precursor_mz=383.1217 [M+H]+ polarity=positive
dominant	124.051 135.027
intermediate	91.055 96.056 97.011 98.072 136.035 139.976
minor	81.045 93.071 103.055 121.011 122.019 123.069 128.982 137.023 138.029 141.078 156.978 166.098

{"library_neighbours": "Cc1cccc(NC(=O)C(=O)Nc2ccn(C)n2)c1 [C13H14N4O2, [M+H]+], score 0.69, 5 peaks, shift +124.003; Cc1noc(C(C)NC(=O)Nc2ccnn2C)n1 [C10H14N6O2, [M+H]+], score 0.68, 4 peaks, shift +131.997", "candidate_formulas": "C16H22N4O3S2 (+2.9 ppm), C13H24ClFN6S2 (-8.4 ppm), C21H14N6O2 (-8.9 ppm); 153 CHNOPSFCl formulas within 10 ppm", "formula": "C16H22N4O3S2", "fragments": "166.098 C8H12N3O+; 139.976 C6H4S2+; 136.035 C8H8S+; 135.027 C8H7S+; 124.051 C5H6N3O+; 98.072 C4H8N3+; 97.011 C5H5S+; 96.056 C4H6N3+", "smiles": "Cc1cc(NC(=O)NC2CC(C)S(=O)(=O)c3sccc32)nn1C(C)C", "instrument": "Bruker timsTOF Pro 2", "collision_energy": "60 eV", "ccs": "187.1"}
